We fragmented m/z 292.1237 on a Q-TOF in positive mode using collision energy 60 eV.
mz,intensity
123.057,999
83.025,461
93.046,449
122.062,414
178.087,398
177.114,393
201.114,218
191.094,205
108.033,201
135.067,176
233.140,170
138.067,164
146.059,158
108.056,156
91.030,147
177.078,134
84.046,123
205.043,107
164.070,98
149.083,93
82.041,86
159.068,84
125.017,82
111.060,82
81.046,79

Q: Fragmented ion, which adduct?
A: [M+H]+
Q: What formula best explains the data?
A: C13H17N5OS
Q: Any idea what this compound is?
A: 4-methoxy-6-methyl-2-{5H,6H,7H,8H,9H-[1,2,4]triazolo[4,3-a]azepin-3-ylsulfanyl}pyrimidine
Q: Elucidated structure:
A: C1CCCc2nnc(Sc3nc(C)cc(OC)n3)n2C1
